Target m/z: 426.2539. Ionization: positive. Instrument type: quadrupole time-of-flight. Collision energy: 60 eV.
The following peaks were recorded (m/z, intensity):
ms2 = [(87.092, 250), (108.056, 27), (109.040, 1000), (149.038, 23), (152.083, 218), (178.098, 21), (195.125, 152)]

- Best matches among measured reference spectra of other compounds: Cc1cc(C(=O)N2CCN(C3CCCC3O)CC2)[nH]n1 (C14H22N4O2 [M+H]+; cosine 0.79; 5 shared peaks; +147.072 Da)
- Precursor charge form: [M+H]+
- What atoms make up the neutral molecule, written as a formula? C20H35N5O3S
- Molecular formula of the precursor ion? C20H36N5O3S+
- Main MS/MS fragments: 195.125 C9H15N4O+; 152.083 C7H10N3O+; 109.040 C5H5N2O+; 87.092 C4H11N2+
- Structure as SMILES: Cc1cc(C(=O)N2CCN(S(=O)(=O)N(C)C3CCCCC3)CC2)nn1C(C)(C)C
